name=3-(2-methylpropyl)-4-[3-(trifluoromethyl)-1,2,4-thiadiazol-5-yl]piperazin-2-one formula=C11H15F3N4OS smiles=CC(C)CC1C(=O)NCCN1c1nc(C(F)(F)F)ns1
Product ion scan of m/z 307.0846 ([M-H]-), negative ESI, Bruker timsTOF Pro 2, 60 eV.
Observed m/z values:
strong (>30%): 111.0920
medium (5-30%): 67.0297 71.9774 82.0400 84.0558 96.0557 97.0660 110.0342 136.0121 167.9838 179.9840 179.9924 238.0637
weak (<5%): 109.0755 141.0568
Ion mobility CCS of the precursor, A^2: 165.8
